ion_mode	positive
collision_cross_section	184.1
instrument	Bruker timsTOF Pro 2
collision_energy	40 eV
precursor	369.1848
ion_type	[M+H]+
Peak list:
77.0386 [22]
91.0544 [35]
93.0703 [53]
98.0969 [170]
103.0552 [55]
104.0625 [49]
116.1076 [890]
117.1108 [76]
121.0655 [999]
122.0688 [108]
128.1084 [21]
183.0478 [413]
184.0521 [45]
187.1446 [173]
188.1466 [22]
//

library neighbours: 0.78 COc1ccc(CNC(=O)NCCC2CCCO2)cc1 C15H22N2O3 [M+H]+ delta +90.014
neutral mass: 368.1770
formula: C18H28N2O4S
fragments: 187.1446 C9H19N2O2+; 183.0478 C9H11O2S+; 121.0655 C8H9O+; 116.1076 C6H14NO+; 98.0969 C6H12N+
smiles: CC1CN(C(=O)CN(C)C(C)c2ccc(S(C)(=O)=O)cc2)CC(C)O1
name: 1-(2,6-dimethylmorpholin-4-yl)-2-{[1-(4-methanesulfonylphenyl)ethyl](methyl)amino}ethan-1-one
